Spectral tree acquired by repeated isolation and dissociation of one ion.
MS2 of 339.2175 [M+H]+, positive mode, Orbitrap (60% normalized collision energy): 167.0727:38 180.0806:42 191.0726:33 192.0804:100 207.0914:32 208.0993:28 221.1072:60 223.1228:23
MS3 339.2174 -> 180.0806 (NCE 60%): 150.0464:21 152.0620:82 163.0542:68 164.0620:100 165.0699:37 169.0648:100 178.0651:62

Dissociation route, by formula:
C20H27N4O+ -(C7H17N3O)-> C13H10N+
Anyone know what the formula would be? C20H26N4O
Q: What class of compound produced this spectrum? Quinolines and derivatives / Indoloquinolines
Q: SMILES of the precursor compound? CCN(CC)C(=O)NC1C=C2c3cccc4[nH]cc(c34)CC2N(C)C1
Compound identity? Lisuride
